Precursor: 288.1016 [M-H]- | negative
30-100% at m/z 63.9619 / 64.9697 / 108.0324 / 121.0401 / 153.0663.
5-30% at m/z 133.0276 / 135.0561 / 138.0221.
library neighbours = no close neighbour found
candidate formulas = C9H21FNO6P (-0.6 ppm), C14H16ClN5 (-1.9 ppm), C12H20FN3S2 (+2.1 ppm), C11H19N3O4S (-2.6 ppm), C9H13F2N7O2 (-3.5 ppm); 19 CHNOPSFCl formulas within 5 ppm
formula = C11H19N3O4S
precursor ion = C11H18N3O4S-
fragments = 135.0561 C7H7N2O-; 121.0401 C6H5N2O-; 64.9697 HO2S-; 63.9619 O2S-
groups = methoxy, sulfonamide, pyridine
smiles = CCNS(=O)(=O)c1cc(OC)ncc1NCCOC
instrument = Orbitrap ID-X
collision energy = 60% (normalized)
